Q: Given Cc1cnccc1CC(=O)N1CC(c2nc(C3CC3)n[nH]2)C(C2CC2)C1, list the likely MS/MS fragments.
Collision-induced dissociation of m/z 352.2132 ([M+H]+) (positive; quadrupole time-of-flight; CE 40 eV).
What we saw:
strong [over 30%]	134.0609 [C8H8NO+], 190.1349 [C11H16N3+], 219.1614 [C12H19N4+]
medium [5 to 30%]	188.1188 [C11H14N3+], 202.1350 [C12H16N3+]
weak [up to 5%]	106.0656 [C7H8N+], 110.0721 [C5H8N3+], 110.0972 [C7H12N+], 123.0796 [C8H11O+], 136.0879 [C7H10N3+], 148.0883 [C8H10N3+], 176.1179 [C10H14N3+]
